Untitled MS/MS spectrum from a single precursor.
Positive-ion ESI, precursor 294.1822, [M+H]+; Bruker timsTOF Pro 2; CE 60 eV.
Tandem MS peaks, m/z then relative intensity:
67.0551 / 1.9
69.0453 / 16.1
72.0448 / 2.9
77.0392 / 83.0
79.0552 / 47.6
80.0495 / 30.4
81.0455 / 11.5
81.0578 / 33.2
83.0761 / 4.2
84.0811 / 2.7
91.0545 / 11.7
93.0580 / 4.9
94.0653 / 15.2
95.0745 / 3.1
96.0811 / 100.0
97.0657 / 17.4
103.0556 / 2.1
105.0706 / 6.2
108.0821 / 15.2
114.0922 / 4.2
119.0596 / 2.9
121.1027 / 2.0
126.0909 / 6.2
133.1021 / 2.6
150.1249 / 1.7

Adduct [M+H]+ -> M = 294.1822 - 1.0073 = 293.1749 Da
How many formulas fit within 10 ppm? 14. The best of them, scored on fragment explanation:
C15H23N3O3 +3.3 ppm, 99%
C13H20FN7 -5.1 ppm, 95%
C9H24N7O2P +6.9 ppm, 74%
C8H20FN9O2 +8.6 ppm, 76%
C10H21F2N7O -9.0 ppm, 75%
The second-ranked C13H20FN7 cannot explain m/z 97.0657, whereas C15H23N3O3 assigns it as C6H9O+.
The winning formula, C15H23N3O3, shows a +3.3 ppm deviation and RDBE 6.
Explaining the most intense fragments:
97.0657 C6H9O+, loss of C9H15N3O2
96.0811 C6H10N+, loss of C9H14N2O3
81.0578 C5H7N+, loss of C10H17N2O3
80.0495 C5H6N+, loss of C10H18N2O3
79.0552 C6H7+, loss of C9H17N3O3
77.0392 C6H5+, loss of C9H19N3O3
69.0453 C3H5N2+, loss of C12H19NO3
Parts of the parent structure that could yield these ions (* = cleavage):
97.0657 *CC1CC(*)C(O)C1
69.0453 *n1ccnc1
Conclusion: rac-2-(cyclopropylmethoxy)-N-[(1R,2R)-2-hydroxy-4-[(1H-imidazol-1-yl)methyl]cyclopentyl]acetamide, C15H23N3O3, O=C(COCC1CC1)NC1CC(Cn2ccnc2)CC1O.
